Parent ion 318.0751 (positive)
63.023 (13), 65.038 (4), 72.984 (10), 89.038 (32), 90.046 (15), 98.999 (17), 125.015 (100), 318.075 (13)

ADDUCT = [M+H]+
FORMULA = C14H12ClN5O2
RDBE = 11
SMILES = CC(=O)Cn1cnc2c(nnn2Cc2ccccc2Cl)c1=O
NAME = 3-(2-chlorobenzyl)-6-(2-oxopropyl)-3,6-dihydro-7H-[1,2,3]triazolo[4,5-d]pyrimidin-7-one
INSTRUMENT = Orbitrap ID-X, MSn scans merged into one pseudo-MS2
COLLISION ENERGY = stepped or merged NCE 20/30/40/60
